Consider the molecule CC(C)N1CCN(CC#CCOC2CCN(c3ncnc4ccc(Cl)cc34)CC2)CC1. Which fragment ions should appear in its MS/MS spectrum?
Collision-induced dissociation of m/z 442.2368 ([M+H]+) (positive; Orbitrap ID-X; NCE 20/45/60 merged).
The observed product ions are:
ions = {70.0650: (0.16, "C4H8N+"), 72.0806: (0.14, "C4H10N+"), 141.1384: (0.43, "C8H17N2+"), 192.0321: (0.70, "C9H7ClN3+"), 246.0791: (0.31, "C13H13ClN3+"), 262.0739: (0.26, "C13H13ClN3O+"), 316.1209: (0.39, "C17H19ClN3O+"), 442.2360: (1.00, "C24H33ClN5O+")}
